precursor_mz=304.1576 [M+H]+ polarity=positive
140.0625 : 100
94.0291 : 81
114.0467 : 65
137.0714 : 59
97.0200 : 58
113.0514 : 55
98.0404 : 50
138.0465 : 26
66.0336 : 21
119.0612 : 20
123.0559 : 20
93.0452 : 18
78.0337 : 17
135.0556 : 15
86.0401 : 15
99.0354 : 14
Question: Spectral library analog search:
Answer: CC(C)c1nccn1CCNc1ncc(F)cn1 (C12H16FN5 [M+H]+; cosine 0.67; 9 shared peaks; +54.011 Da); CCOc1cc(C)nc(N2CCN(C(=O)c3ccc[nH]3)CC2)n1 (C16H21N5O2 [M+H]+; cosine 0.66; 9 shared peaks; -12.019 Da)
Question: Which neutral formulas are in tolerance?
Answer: C12H19F2N5O2 (-1.2 ppm), C15H18FN5O (+2.6 ppm), C16H27Cl2N (-5.7 ppm), C10H24F2N3O3P (-6.6 ppm), C12H22FN5OS (-8.5 ppm); 21 CHNOPSFCl formulas within 10 ppm
Question: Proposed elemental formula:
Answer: C15H18FN5O
Question: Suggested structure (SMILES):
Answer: c1(F)cnc(N2CCN(c3cccc(OCC)n3)CC2)nc1
Question: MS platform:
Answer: Bruker timsTOF Pro 2
Question: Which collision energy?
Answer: 60 eV
Question: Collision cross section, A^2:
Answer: 172.2
